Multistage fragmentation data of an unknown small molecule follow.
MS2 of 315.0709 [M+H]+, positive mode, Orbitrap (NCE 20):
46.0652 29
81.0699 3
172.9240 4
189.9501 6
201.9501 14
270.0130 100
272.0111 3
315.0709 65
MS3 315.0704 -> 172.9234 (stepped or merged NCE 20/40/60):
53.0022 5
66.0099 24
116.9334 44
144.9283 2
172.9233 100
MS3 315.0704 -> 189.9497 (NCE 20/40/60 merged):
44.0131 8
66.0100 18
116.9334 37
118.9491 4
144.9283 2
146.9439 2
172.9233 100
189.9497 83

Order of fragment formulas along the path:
C13H20BrN2O2+ -(C8H18N2)-> C5H2BrO2+
C13H20BrN2O2+ -(C8H15N)-> C5H5BrNO2+
FORMULA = C13H19BrN2O2
SMILES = CN(C)C1(CNC(=O)c2ccc(Br)o2)CCCC1
